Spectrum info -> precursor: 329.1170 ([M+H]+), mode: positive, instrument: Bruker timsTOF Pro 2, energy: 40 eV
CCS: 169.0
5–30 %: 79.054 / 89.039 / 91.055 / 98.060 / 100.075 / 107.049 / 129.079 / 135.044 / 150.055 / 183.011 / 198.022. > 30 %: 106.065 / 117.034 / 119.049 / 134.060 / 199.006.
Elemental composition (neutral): C14H20N2O5S
Candidate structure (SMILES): N1(S(=O)(=O)c2ccc(C)c(C(N)=O)c2)CCOC(COC)C1
